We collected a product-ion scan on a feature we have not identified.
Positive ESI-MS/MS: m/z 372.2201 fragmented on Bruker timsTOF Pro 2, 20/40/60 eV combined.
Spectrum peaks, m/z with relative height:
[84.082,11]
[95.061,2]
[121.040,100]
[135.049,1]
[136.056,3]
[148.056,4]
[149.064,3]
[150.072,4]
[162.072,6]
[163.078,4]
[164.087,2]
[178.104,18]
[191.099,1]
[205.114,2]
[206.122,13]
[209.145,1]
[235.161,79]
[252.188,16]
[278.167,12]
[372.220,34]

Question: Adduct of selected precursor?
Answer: [M+H]+
Question: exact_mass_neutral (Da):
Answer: 371.2121
Question: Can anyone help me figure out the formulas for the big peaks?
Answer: 235.161 C14H20FN2+, 178.104 C11H13FN+, 121.040 C6H5N2O+
Question: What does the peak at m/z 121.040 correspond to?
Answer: C6H5N2O+
Question: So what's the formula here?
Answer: C20H26FN5O
Question: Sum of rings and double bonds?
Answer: 10
Question: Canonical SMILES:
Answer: c1(N2CCN(CC)CC2)ccc(F)cc1C(C)NC(=O)Nc1cccnc1
Question: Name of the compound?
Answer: 3-{1-[2-(4-ethylpiperazin-1-yl)-5-fluorophenyl]ethyl}-1-(pyridin-3-yl)urea
